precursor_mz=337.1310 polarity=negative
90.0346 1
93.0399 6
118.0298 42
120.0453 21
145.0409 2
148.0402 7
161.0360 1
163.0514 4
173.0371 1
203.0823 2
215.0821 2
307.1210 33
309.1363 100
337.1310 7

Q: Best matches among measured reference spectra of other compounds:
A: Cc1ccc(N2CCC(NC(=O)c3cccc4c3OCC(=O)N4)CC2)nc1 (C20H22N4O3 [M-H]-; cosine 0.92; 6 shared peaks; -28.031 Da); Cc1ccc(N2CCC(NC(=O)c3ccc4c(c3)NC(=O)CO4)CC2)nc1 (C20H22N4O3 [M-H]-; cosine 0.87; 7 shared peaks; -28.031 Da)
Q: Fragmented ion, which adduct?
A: [M-H]-
Q: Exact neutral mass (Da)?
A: 338.1379
Q: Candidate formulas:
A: C17H26Cl2F2 (+0.9 ppm), C18H18N4O3 (+1.1 ppm), C10H19F5N4O3 (+1.6 ppm), C9H23N8O2PS (-5.8 ppm), C13H16F2N8O (-9.6 ppm); 56 CHNOPSFCl formulas within 10 ppm
Q: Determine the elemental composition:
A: C18H18N4O3
Q: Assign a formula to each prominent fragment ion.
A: 309.1363 C17H17N4O2-, 307.1210 C17H15N4O2-, 148.0402 C8H6NO2-, 120.0453 C7H6NO-, 118.0298 C7H4NO-
Q: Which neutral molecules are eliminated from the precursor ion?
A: CO (carbon monoxide) to 309.1363; CH2O (formaldehyde) to 307.1210
Q: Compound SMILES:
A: c1ccc(N2CCC(NC(=O)c3cccc4c3OCC(=O)N4)C2)nc1
Q: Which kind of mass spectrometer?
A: Bruker timsTOF Pro 2
Q: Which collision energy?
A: 40 eV
Q: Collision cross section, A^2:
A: 188.7
